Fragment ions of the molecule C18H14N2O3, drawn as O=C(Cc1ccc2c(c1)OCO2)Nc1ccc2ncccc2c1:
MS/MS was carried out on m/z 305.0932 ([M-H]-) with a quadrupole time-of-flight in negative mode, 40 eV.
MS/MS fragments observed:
strong (>30%): 107.0508 133.0299 143.0610
medium (5-30%): 93.0343 105.0348 135.0445
Ion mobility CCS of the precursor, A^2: 178.0
